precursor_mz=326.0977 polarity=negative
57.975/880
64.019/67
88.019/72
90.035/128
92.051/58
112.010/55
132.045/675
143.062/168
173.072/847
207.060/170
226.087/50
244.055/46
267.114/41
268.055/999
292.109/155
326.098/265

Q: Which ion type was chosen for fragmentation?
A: [M-H]-
Q: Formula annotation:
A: C17H17N3O2S
Q: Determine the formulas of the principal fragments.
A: 268.055 C14H10N3OS-; 207.060 C10H11N2OS-; 173.072 C10H9N2O-; 143.062 C9H7N2-; 90.035 C6H4N-; 88.019 C6H2N-; 64.019 C4H2N-; 57.975 CNS-
Q: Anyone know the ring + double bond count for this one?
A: 11
Q: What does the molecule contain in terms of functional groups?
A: amide; benzene ring; furan
Q: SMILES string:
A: S=C1NC(C)=C(C(=O)Nc2ccccc2)C(c2ccc(C)o2)N1
Q: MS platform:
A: Orbitrap ID-X, MSn scans merged into one pseudo-MS2
Q: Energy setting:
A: merged NCE 15/20/30/40/60
